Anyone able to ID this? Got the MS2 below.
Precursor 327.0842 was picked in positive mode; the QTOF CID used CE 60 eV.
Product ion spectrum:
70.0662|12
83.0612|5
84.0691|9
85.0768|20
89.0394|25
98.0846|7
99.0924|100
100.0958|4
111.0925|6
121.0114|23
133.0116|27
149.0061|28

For [M+H]+ the neutral molecule weighs 327.0842 - 1.0073 = 326.0769.
Taking C14H18N2O3S2 from the 83 candidates at 10 ppm (+3.2 ppm error, RDBE 7).
Assign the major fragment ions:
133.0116 C8H5S+, loss of C6H14N2O3S
111.0925 C6H11N2+, loss of C8H8O3S2
99.0924 C5H11N2+, loss of C9H8O3S2
98.0846 C5H10N2+, loss of C9H9O3S2
85.0768 C4H9N2+, loss of C10H10O3S2
84.0691 C4H8N2+, loss of C10H11O3S2
83.0612 C4H7N2+, loss of C10H12O3S2
70.0662 C4H8N+, loss of C10H11NO3S2
Bond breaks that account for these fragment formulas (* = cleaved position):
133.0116 *c1csc2ccccc12
111.0925 *CC1CN(C)CCN1*
99.0924 *C1CN(C)CCN1*
98.0846 *C1CN(C)CCN1*
These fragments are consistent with [1-(1-benzothiophene-3-sulfonyl)-4-methylpiperazin-2-yl]methanol, C14H18N2O3S2 (CN1CCN(S(=O)(=O)c2csc3ccccc23)C(CO)C1).
